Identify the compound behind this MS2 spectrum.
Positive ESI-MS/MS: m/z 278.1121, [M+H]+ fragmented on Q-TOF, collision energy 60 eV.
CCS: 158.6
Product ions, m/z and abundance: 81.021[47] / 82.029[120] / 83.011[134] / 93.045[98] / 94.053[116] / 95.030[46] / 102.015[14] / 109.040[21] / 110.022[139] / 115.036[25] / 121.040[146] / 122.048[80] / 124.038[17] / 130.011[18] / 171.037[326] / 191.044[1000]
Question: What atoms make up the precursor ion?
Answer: C11H15F3N3O2+
Question: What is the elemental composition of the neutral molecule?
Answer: C11H14F3N3O2
Question: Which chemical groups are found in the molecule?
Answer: amide; alcohol; pyrrolidine; pyrazole; trifluoromethyl
Question: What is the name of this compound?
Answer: (3R)-1-[3-methyl-1-(2,2,2-trifluoroethyl)-1H-pyrazole-4-carbonyl]pyrrolidin-3-ol
Question: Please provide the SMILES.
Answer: Cc1nn(CC(F)(F)F)cc1C(=O)N1CCC(O)C1
